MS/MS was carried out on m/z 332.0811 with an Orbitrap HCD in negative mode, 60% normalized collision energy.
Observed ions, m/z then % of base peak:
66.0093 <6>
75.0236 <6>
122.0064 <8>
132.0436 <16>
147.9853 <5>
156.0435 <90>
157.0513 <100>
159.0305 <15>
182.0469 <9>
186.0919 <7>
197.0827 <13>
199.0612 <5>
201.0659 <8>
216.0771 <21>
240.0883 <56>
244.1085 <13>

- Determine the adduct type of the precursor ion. [M-H]-
- Formulas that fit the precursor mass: C13H19NO7S (+0.5 ppm), C12H17F2N5S2 (-2.9 ppm), C14H15N5O3S (-3.6 ppm), C15H21Cl2NO3 (-4.4 ppm); 34 CHNOPSFCl formulas within 5 ppm
- Best-fit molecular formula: C14H15N5O3S
- Annotated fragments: 240.0883 C12H10N5O-; 197.0827 C11H9N4-; 186.0919 C12H12NO-; 182.0469 C9H4N5-; 157.0513 C8H5N4-; 75.0236 C6H3-; 66.0093 C2N3-
- Hydrogen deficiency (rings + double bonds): 10
- Connectivity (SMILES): CC1(NC(=O)c2ccc3c(c2)S(=O)(=O)Nc2ncnn2-3)CCC1
